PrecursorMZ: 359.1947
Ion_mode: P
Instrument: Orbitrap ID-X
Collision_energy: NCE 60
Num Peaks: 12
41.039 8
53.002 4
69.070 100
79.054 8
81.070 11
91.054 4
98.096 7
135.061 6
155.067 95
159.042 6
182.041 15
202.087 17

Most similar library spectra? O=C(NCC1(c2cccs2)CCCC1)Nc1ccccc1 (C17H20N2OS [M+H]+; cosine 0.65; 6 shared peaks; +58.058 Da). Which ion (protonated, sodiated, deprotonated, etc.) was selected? [M+H]+. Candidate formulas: C13H31FN4O2S2 (+0.5 ppm), C18H25F3N2O2 (+1.7 ppm), C13H26ClF3N6 (+4.1 ppm); 25 CHNOPSFCl formulas within 5 ppm. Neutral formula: C18H25F3N2O2. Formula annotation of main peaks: 155.067 C9H9F2+; 81.070 C6H9+; 69.070 C5H9+. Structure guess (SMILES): CC(CCNC(=O)N1CC(C(C)(C)O)C1)c1cccc(C(F)(F)F)c1.
